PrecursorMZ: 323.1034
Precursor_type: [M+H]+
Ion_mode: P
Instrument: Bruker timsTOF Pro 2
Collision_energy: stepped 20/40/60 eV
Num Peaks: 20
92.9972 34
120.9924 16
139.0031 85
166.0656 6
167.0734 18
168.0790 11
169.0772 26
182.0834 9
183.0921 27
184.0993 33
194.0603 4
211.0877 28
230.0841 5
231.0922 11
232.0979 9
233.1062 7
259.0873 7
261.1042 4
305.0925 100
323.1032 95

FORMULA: C18H14N2O4
SMILES: c1(C(=O)Nc2ccccc2Nc2ccccc2)cc(C(=O)O)co1
NAME: 5-{[2-(phenylamino)phenyl]carbamoyl}furan-3-carboxylic acid
